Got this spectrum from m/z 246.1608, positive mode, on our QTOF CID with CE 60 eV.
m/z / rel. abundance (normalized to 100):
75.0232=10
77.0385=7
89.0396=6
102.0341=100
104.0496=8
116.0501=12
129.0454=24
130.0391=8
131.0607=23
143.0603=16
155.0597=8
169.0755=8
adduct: [M+H]+
neutral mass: 245.1528
precursor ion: C14H20N3O+
fragments: 131.0607 C8H7N2+, 129.0454 C8H5N2+, 102.0341 C7H4N+
formula: C14H19N3O
rdbe: 7
groups: alcohol, secondary amine, aniline nitrogen, nitrile, benzene ring, piperidine
smiles: N#Cc1ccc(N2CCC(NCCO)CC2)cc1
